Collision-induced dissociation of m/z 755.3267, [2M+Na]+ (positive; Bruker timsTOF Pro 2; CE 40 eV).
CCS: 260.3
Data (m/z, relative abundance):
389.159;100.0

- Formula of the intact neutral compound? C20H22N4O3
- Write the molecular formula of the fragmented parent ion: C40H44N8NaO6+
